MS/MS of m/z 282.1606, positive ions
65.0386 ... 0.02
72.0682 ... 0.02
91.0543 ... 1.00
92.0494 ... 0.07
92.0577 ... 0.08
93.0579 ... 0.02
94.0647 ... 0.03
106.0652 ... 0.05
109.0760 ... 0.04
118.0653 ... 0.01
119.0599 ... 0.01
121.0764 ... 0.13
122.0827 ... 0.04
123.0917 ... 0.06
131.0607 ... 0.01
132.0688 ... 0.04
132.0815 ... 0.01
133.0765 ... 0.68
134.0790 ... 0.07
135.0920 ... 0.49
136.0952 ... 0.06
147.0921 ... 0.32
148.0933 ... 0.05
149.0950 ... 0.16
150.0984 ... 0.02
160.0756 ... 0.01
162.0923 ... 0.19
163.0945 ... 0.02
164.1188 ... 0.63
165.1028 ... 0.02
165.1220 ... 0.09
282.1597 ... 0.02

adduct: [M+H]+
neutral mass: 281.1528
candidate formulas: C17H19N3O (+1.8 ppm), C14H20FN3O2 (-2.2 ppm), C7H17F2N9O (+3.2 ppm), C12H19F4N3 (+6.4 ppm); 14 CHNOPSFCl formulas within 10 ppm
formula: C17H19N3O
fragments: 164.1188 C9H14N3+, 133.0765 C8H9N2+, 91.0543 C7H7+
diagnostic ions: 91.0543 = benzyl/tropylium
smiles: c1ccc(CC(=O)N2CCN(C)c3ncccc3C2)cc1
name: 1-{1-methyl-1H,2H,3H,4H,5H-pyrido[2,3-e][1,4]diazepin-4-yl}-2-phenylethan-1-one
instrument: Bruker timsTOF Pro 2
collision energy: 40 eV
ccs: 159.2
